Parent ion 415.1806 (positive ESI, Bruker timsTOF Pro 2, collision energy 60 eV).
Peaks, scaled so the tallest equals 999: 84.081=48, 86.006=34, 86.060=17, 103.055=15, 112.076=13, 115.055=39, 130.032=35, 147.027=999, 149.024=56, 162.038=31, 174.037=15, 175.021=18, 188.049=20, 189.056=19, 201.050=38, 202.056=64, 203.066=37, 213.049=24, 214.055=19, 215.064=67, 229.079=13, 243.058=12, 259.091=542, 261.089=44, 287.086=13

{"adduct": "[M+H]+", "formula": "C21H26N4O3S", "smiles": "CC1(C(N)=O)CCN(C(=O)Cc2sc(N3CCOCC3)nc2-c2ccccc2)C1"}
